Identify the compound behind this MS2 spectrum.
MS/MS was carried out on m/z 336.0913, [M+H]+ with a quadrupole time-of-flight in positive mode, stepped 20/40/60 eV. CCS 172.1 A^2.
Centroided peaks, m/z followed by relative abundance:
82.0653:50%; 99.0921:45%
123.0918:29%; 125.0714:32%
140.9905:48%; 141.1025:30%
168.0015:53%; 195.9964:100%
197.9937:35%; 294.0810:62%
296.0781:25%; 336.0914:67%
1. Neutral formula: C16H15ClFN3O2
2. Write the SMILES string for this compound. O=C1CC2CCC(CN1)N2C(=O)c1[nH]c2ccc(F)cc2c1Cl
